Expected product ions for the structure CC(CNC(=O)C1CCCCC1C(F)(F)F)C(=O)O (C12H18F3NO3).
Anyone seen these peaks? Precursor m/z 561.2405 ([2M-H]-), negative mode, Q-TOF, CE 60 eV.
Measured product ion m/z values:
{"mass": [280.1169,154.0666,174.0717,106.0657,176.1091,134.0627],
 "rel": [1.000,0.863,0.260,0.184,0.167,0.130],
 "assignment": ["C12H17F3NO3-","","","C7H8N-","",""]}
CCS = 218.1
